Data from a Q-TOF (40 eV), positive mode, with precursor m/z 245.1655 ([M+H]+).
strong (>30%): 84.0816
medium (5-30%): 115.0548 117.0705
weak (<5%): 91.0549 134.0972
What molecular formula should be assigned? C15H20N2O. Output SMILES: O=C(NCC1Cc2ccccc21)C1CCCCN1.
